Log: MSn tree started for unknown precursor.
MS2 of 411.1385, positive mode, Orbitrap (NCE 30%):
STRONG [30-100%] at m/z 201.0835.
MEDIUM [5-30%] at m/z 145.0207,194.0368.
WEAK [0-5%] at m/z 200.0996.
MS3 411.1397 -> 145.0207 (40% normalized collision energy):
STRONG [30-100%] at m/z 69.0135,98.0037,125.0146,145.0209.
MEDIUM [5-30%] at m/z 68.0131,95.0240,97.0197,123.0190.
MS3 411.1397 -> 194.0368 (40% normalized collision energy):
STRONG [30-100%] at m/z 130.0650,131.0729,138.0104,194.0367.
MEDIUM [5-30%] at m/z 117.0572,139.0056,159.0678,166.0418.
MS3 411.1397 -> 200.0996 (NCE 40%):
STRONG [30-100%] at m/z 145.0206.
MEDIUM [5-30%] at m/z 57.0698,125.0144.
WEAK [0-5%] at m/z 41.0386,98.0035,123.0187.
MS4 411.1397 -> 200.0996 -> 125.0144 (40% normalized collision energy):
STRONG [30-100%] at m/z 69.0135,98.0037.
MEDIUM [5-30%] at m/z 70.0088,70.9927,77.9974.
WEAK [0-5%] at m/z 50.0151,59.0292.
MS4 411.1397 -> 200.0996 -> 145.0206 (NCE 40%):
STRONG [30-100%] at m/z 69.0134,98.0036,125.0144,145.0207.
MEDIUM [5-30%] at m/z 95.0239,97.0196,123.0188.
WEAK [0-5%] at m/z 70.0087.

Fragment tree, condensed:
C19H22ClF2N4O2+ -(C14H19ClN2O)-> C5H3F2N2O+
C19H22ClF2N4O2+ -(C9H13F2N3O)-> C10H9ClNO+
C19H22ClF2N4O2+ -(C10H10ClNO2)-> C9H12F2N3+ -(CH10FN)-> C8H2FN2+
ADDUCT: [M+H]+
FORMULA: C19H21ClF2N4O2
SMILES: CC(C)Cn1ncc(C(=O)NC2CCN(c3ccc(Cl)cc3)C2=O)c1C(F)F
